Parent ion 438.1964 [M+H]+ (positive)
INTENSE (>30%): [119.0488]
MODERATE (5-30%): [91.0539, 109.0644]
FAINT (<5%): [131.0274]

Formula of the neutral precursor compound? C23H27N5O2S. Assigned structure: CCc1cccc(C)c1NC(=O)CSc1nnc(CNC(=O)c2cccc(C)c2)n1C. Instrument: Orbitrap ID-X. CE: NCE 60%.
